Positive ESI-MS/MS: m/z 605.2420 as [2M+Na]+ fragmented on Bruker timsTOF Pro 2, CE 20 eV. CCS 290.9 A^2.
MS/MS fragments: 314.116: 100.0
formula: C19H17NO2
